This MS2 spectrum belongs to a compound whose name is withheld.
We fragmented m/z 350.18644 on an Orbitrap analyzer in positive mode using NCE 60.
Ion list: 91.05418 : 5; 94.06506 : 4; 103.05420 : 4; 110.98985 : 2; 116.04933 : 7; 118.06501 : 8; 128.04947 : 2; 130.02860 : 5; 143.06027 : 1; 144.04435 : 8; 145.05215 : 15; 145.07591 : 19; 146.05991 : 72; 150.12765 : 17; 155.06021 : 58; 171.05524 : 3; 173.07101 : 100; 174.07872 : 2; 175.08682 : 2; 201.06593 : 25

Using [M+H]+, the arithmetic 350.18644 - 1.0073 gives 349.1792 Da for M.
Against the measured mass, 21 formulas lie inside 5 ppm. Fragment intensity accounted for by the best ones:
C21H23N3O2 +0.4 ppm, 99%
C16H24ClN7 +2.8 ppm, 63%
C18H24FN3O3 -2.9 ppm, 99%
C14H20FN9O +4.8 ppm, 92%
Result: C21H23N3O2 (+0.4 ppm, RDBE 12). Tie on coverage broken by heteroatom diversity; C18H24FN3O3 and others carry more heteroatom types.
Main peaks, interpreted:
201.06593 C11H9N2O2+, loss of C10H15N
173.07101 C10H9N2O+, loss of C11H15NO
155.06021 C10H7N2+, loss of C11H17NO2
150.12765 C10H16N+, loss of C11H8N2O2
146.05991 C9H8NO+, loss of C12H16N2O
145.07591 C9H9N2+, loss of C12H15NO2
145.05215 C9H7NO+, loss of C12H17N2O
144.04435 C9H6NO+, loss of C12H18N2O
118.06501 C8H8N+, loss of C13H16N2O2
This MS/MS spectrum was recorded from CCCCc1ccc(NC(=O)Cc2nn(C)c(=O)c3ccccc23)cc1, which has the formula C21H23N3O2.
